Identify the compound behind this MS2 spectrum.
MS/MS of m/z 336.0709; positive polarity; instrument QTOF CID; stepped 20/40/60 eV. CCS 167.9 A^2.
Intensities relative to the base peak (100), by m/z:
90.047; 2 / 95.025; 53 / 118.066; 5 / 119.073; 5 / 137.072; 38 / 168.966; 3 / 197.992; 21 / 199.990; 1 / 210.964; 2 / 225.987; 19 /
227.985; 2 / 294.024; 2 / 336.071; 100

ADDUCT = [M+H]+
FRAGMENTS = 225.987 C9H9BrNO+; 197.992 C8H9BrN+; 137.072 C7H9N2O+; 119.073 C8H9N+; 118.066 C8H8N+; 95.025 C4H3N2O+
FORMULA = C15H18BrN3O
SMILES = c1c(C(=O)N(C)c2ccc(Br)cc2C)cnn1CCC
